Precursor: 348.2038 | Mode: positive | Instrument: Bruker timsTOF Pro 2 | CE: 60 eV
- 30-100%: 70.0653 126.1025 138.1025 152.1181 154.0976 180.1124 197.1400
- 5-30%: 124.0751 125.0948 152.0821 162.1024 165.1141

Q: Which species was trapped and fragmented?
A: [M+H]+
Q: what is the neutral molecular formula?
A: C17H25N5O3
Q: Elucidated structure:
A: CCCc1n[nH]c(C2CN(C(=O)C3CC(=O)N(C4CC4)C3)CCO2)n1
